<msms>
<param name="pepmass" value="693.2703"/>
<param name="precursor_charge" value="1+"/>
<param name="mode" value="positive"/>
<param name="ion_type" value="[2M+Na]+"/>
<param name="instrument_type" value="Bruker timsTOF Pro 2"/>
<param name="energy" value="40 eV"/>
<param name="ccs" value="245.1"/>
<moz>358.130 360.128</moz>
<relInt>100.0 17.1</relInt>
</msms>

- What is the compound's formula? C17H22ClN3O2
- Number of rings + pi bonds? 8
